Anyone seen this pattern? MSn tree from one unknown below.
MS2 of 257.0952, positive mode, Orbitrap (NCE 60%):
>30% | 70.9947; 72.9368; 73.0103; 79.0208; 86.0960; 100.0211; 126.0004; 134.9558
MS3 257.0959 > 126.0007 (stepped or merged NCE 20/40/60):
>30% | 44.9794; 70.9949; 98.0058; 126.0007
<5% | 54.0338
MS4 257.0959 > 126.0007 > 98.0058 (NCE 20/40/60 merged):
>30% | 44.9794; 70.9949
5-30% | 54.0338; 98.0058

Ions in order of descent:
C11H17N2O3S+ -(C6H13NO2)-> C5H4NOS+ -(CO)-> C4H4NS+
ADDUCT: [M+H]+
FORMULA: C11H16N2O3S
SMILES: Cc1ncsc1C(=O)NC(C(=O)O)C(C)(C)C
